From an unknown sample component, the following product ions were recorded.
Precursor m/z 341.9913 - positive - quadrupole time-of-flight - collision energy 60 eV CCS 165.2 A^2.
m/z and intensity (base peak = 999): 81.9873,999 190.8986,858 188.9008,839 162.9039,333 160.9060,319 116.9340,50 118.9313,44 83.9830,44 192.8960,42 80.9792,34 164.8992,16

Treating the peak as [M+H]+ leaves a neutral of 341.9913 - 1.0073 = 340.9840 Da.
Elemental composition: C12H12BrN3O2S, +1.9 ppm, RDBE 8.
Assign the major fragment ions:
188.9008 C5H2BrOS+, loss of C7H11N3O
160.9060 C4H2BrS+, loss of C8H11N3O2
81.9873 C4H2S+, loss of C8H11BrN3O2
80.9792 C4HS+, loss of C8H12BrN3O2
Fragmentation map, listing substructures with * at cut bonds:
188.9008 *C(=O)c1csc(Br)c1
160.9060 *c1csc(Br)c1
81.9873 *c1csc(*)c1
80.9792 *c1csc(*)c1
Answer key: 3-[1-(5-bromothiophene-3-carbonyl)pyrrolidin-2-yl]-5-methyl-1,2,4-oxadiazole (C12H12BrN3O2S); SMILES Cc1nc(C2CCCN2C(=O)c2csc(Br)c2)no1
